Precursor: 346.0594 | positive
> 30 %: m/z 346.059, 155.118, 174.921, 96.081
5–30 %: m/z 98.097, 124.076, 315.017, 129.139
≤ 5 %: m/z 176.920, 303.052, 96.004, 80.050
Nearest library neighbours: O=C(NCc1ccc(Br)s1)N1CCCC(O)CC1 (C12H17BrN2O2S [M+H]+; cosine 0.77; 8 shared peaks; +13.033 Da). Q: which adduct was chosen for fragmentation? [M+H]+. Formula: C13H20BrN3OS. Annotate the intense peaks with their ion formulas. 174.921 C5H4BrS+, 155.118 C8H15N2O+, 96.081 C6H10N+. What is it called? N-[(2-bromothiophen-3-yl)methyl]-3-[(methylamino)methyl]piperidine-1-carboxamide. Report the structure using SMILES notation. C(=O)(NCc1ccsc1Br)N1CCCC(CNC)C1. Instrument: Bruker timsTOF Pro 2. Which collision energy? stepped 20/40/60 eV. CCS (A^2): 165.7.
